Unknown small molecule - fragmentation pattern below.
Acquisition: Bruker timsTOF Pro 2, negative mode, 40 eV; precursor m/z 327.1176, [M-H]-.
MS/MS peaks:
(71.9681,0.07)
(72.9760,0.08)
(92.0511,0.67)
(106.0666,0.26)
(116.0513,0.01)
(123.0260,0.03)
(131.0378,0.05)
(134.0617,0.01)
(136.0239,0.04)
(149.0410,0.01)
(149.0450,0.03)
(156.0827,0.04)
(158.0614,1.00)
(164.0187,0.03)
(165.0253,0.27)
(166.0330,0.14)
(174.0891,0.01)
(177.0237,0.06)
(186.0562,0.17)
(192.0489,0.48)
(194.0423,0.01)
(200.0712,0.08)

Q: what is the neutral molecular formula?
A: C18H20N2O2S
Q: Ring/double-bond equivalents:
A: 10
Q: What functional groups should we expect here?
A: amide, thioether, benzene ring
Q: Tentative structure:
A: S(CC(=O)Nc1ccccc1)C(C)C(=O)Nc1ccccc1C
